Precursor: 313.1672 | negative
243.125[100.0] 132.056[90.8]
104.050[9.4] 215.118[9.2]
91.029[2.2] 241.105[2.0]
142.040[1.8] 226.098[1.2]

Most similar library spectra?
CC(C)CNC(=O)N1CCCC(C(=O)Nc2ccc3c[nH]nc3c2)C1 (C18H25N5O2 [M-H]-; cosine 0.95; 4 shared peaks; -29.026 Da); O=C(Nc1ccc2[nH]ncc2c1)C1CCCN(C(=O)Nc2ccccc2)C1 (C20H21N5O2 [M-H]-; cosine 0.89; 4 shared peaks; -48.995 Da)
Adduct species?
[M-H]-
Formula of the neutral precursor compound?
C17H22N4O2
Precursor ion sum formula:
C17H21N4O2-
What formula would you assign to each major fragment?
243.125 C13H15N4O-, 215.118 C13H15N2O-, 132.056 C7H6N3-, 104.050 C7H6N-
Determine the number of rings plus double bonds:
9
Which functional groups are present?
amide; benzene ring; piperidine; pyrazole
In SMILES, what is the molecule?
CCCC(=O)N1CCCCC1C(=O)Nc1ccc2c[nH]nc2c1
Instrument:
Bruker timsTOF Pro 2
CE:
40 eV
Collision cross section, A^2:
202.3
